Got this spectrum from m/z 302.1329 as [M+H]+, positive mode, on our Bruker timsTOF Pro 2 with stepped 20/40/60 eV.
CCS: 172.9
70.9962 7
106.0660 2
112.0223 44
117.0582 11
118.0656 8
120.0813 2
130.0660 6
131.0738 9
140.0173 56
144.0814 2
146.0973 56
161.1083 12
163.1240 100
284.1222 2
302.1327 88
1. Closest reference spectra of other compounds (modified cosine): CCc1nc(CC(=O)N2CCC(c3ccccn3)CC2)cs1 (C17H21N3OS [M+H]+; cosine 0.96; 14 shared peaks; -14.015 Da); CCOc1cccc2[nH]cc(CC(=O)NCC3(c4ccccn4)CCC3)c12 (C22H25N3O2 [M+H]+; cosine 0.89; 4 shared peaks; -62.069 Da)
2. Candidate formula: C16H19N3OS
3. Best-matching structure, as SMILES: c1sc(C)nc1CC(=O)N1CCC(c2ccccn2)CC1
